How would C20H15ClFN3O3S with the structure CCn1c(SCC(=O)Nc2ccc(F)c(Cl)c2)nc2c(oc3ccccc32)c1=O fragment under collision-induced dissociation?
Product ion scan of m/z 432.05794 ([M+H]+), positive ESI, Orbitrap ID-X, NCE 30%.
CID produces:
190.04961 (42), 231.02225 (91), 259.01706 (247), 287.04868 (999)
